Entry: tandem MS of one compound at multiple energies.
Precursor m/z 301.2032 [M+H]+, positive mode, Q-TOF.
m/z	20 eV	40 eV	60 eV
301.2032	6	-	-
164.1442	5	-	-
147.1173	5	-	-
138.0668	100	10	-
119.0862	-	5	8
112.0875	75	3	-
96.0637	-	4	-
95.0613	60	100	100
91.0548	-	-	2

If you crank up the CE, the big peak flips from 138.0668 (C6H8N3O+) to 95.0613 (C5H7N2+).
Molecular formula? C17H24N4O
Identify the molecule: 1-[1-(3,5-dimethylphenyl)propan-2-yl]-3-[(1-methyl-1H-imidazol-2-yl)methyl]urea
Propose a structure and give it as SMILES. Cc1cc(C)cc(CC(C)NC(=O)NCc2nccn2C)c1
